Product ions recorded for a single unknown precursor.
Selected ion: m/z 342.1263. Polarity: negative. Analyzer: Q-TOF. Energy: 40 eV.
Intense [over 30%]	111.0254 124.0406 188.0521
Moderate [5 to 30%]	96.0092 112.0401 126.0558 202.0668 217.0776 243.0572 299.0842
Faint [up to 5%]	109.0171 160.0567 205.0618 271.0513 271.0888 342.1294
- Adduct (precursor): [M-H]-
- Elemental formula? C18H18FN3O3
- Assigned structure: c1cc(Oc2cc(CNC(=O)C3CC(=O)N(C)C3)ccn2)ccc1F
